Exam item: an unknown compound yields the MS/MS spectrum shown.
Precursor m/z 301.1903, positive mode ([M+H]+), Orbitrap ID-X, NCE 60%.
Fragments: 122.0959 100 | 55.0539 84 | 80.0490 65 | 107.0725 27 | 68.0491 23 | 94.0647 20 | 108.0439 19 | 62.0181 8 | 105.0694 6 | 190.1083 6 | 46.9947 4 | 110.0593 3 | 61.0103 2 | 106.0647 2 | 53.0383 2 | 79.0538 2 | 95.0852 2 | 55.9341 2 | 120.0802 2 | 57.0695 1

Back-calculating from [M+H]+, 301.1903 - 1.0073 yields a neutral mass of 300.1830 Da.
Elemental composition C18H24N2O2 (-2.5 ppm, RDBE 8), picked from 9 formulas within 5 ppm.
Consistent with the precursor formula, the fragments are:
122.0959 C8H12N+, loss of C10H13NO2
107.0725 C7H9N+, loss of C11H16NO2
80.0490 C5H6N+, loss of C13H19NO2
68.0491 C4H6N+, loss of C14H19NO2
55.0539 C4H7+, loss of C14H18N2O2
Annotation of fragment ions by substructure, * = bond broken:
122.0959 *C(C(C)C)n1cccc1
80.0490 *C(*)n1cccc1
68.0491 *n1cccc1
55.0539 *C(*)C(C)C
Identified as N-(4-isopropoxyphenyl)-3-methyl-2-(1H-pyrrol-1-yl)butanamide (C18H24N2O2); SMILES: CC(C)Oc1ccc(NC(=O)C(C(C)C)n2cccc2)cc1
Similar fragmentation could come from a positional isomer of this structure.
